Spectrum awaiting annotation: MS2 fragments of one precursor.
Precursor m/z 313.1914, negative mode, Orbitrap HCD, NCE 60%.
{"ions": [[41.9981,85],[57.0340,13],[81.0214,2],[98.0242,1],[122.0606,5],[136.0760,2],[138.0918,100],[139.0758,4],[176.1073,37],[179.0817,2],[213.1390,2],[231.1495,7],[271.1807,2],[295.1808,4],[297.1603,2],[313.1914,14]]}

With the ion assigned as [M-H]-, the free molecule has mass 313.1914 + 1.0073 = 314.1987.
We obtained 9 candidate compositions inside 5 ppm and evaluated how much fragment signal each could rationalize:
C19H26N2O2 -2.4 ppm, 100%
C12H23FN8O +2.5 ppm, 95%
C10H28FN6O2P -2.7 ppm, 57%
C19H26N2O2 (-2.4 ppm, RDBE 8) gives the best fit to the product ions.
Product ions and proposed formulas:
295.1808 C19H23N2O-, loss of water (H2O)
231.1495 C14H19N2O-, loss of C5H6O
176.1073 C11H14NO-, loss of C8H11NO
138.0918 C8H12NO-, loss of C11H13NO
122.0606 C7H8NO-, loss of C12H17NO
41.9981 CNO-, loss of C18H25NO; cyanate
Fragment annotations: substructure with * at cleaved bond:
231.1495 *C=C(C*)NNC(=O)c1ccc(C(C)(C)C)cc1
176.1073 *NC(=O)c1ccc(C(C)(C)C)cc1
138.0918 *NC1=CC(=O)CC(C)(C)C1
Matched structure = 4-tert-butyl-N'-(5,5-dimethyl-3-oxo-1-cyclohexen-1-yl)benzohydrazide, C19H26N2O2, CC1(C)CC(=O)C=C(NNC(=O)c2ccc(C(C)(C)C)cc2)C1
Isomers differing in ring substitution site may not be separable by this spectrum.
